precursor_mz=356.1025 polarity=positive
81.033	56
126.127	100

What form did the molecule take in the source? [M+Na]+. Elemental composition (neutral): C18H20ClNO3. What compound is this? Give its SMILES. CC1CCCN(C(=O)c2ccc(COc3ccccc3Cl)o2)C1. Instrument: Orbitrap ID-X. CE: NCE 60.
